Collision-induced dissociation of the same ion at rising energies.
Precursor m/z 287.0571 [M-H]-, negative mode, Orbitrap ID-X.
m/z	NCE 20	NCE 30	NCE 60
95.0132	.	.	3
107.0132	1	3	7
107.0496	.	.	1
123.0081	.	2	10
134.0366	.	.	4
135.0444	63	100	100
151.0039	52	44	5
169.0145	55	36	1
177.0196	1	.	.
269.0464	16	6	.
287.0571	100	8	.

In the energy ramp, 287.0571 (C15H11O6-) starts as the base peak and 135.0444 (C8H7O2-) ends as it.
Q: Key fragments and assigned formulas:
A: 269.0464 C15H9O5-; 151.0039 C7H3O4-; 135.0444 C8H7O2-; 123.0081 C6H3O3-
Q: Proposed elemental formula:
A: C15H12O6
Q: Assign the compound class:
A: Phenylpropanoids and polyketides > Linear 1,3-diarylpropanoids > Chalcones and dihydrochalcones
Q: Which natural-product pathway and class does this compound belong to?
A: Shikimates and Phenylpropanoids > Flavonoids > Chalcones
Q: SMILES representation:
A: O=C(C=Cc1ccc(O)c(O)c1)c1ccc(O)c(O)c1O
Q: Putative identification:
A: Okanin
